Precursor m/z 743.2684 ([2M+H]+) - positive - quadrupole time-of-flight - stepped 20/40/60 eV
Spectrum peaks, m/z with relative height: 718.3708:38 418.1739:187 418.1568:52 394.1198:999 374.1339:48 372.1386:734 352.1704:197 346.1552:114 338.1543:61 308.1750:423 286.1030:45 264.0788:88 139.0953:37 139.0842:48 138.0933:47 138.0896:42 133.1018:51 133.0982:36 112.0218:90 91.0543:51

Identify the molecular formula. C19H21N3O3S. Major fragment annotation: 112.0218 C5H6NS+; 91.0543 C7H7+. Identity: 1-(1-phenylmethanesulfonylpiperidin-4-yl)-2,3-dihydro-1H-1,3-benzodiazol-2-one. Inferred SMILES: C1CN(S(=O)(=O)Cc2ccccc2)CCC1n1c(=O)[nH]c2ccccc21.
